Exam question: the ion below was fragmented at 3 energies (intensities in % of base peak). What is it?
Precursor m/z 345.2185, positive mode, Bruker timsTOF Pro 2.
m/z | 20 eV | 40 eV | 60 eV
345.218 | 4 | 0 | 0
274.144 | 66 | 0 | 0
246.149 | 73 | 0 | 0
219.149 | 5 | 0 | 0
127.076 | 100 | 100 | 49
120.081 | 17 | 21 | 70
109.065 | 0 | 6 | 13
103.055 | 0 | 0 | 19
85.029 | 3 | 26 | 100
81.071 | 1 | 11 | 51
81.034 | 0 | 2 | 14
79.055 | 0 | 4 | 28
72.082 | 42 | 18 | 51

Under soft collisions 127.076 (C7H11O2+) leads; under hard collisions 85.029 (C4H5O2+) leads.
Which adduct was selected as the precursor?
[M+H]+
Product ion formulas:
274.144 C16H20NO3+, 246.149 C15H20NO2+, 127.076 C7H11O2+, 120.081 C8H10N+, 109.065 C7H9O+, 103.055 C8H7+, 85.029 C4H5O2+, 81.071 C6H9+
Suggest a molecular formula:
C20H28N2O3
Deduced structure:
c1ccc(CC(NC(=O)CCC2CCCO2)C(=O)N2CCCC2)cc1
